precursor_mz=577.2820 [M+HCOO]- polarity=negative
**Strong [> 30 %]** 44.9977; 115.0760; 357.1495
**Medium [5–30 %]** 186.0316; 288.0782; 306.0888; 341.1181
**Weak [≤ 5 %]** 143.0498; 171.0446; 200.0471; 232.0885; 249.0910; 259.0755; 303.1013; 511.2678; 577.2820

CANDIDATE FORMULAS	C25H38FN8O2P (-0.3 ppm), C30H41FO7 (+0.3 ppm), C24H34F2N10O2 (+0.7 ppm), C23H46F2N2O5S2 (+4.1 ppm), C32H35F3N4 (+4.5 ppm); 123 CHNOPSFCl formulas within 5 ppm
FORMULA	C30H41FO7
FRAGMENTS	511.2678 C30H39O7-; 171.0446 C11H7O2-; 143.0498 C10H7O-; 115.0760 C6H11O2-; 44.9977 CHO2-
CLASS	Pregnane steroids
GROUPS	ester; ketone; alcohol; steroid-type tetracycle
SMILES	CC(C)(C)CC(=O)OCC(=O)C12OC(C)(C)OC1CC1C3CCC4=CC(=O)C=CC4(C)C3(F)C(O)CC12C
NAME	Triamcinolone hexacetonide
INSTRUMENT	Orbitrap ID-X, MSn scans merged into one pseudo-MS2
COLLISION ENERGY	stepped or merged NCE 20/30/40/60
